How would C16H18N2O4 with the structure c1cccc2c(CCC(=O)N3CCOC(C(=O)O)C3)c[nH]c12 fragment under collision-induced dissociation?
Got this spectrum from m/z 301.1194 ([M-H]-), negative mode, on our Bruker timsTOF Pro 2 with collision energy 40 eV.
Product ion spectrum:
-----
84.0462 30% = C4H6NO-;
130.0511 100% = C5H8NO3-;
213.1021 16% = C13H13N2O-
-----
Collision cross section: 164.7
